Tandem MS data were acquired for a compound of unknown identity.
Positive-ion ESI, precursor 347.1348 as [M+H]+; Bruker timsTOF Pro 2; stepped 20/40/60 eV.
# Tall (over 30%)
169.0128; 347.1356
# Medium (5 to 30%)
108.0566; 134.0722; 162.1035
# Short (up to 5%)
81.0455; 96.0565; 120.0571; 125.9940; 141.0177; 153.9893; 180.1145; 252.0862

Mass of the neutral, [M+H]+ basis: 347.1348 - 1.0073 = 346.1275 Da
Formula: C17H19FN4OS, +3.4 ppm, RDBE 10 (one of 76 candidates at 10 ppm).
Given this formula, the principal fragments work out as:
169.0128 C8H6FOS+, loss of C9H14N4
141.0177 C7H6FS+, loss of C10H14N4O
Putative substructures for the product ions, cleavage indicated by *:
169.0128 *C(=O)c1c(F)cccc1SC
141.0177 *c1c(F)cccc1SC
The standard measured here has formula C17H19FN4OS and structure CSc1cccc(F)c1C(=O)NC1CCCN(c2cccnn2)C1.
